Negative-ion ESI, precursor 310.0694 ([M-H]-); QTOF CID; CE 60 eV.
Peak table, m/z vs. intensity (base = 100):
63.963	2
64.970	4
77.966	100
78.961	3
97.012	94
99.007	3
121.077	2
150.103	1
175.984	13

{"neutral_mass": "311.0762", "formula": "C13H17N3O2S2", "fragments": "175.984 C5H6NO2S2-; 97.012 C5H5S-; 77.966 NO2S-; 64.970 HO2S-", "smiles": "Cc1ccc(S(=O)(=O)NCC2CCn3ccnc3C2)s1", "name": "N-({5H,6H,7H,8H-imidazo[1,2-a]pyridin-7-yl}methyl)-5-methylthiophene-2-sulfonamide"}
